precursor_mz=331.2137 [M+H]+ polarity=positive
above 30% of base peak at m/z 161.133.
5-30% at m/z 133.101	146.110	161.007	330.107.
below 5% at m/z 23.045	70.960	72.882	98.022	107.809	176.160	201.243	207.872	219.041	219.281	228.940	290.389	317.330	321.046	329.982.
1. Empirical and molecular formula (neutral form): C18H26N4O2
2. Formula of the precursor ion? C18H27N4O2+
3. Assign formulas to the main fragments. 133.101 C10H13+
4. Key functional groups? urea, benzene ring
5. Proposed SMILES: c1(C)noc(C(C)NC(=O)NC(C)c2ccc(C(C)(C)C)cc2)n1
6. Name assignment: 1-[1-(4-tert-butylphenyl)ethyl]-3-[1-(3-methyl-1,2,4-oxadiazol-5-yl)ethyl]urea
7. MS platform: Bruker timsTOF Pro 2
8. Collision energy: stepped 20/40/60 eV
9. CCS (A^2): 273.1
